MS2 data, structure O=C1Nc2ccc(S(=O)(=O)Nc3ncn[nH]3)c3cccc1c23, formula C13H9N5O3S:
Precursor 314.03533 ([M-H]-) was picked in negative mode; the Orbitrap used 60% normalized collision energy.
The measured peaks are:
{"peaks": {"83.03565": [15, "C2H3N4-"], "143.03691": 4, "167.03670": 25, "168.04452": 22, "183.03157": 100, "193.03966": 7, "195.05543": 4, "206.04761": 2}}
